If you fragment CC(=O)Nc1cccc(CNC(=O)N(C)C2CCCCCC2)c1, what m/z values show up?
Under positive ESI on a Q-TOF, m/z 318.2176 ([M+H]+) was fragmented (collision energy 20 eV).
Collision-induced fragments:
97.1020 / 12 [C7H13+]; 128.1443 / 39 [C8H18N+]; 148.0762 / 68 [C9H10NO+]; 154.1232 / 2 [C9H16NO+]; 165.1030 / 100 [C9H13N2O+]; 179.1192 / 3; 191.0820 / 11 [C10H11N2O2+]; 222.1242 / 61 [C11H16N3O2+]; 318.2189 / 15 [C18H28N3O2+]
CCS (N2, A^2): 175.7
